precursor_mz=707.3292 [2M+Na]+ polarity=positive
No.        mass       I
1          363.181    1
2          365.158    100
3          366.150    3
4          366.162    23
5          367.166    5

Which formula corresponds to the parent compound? C18H22N4O3
Which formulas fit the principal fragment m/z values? 365.158 C18H22N4NaO3+
MS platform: Bruker timsTOF Pro 2
Energy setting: 60 eV
CCS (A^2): 262.4
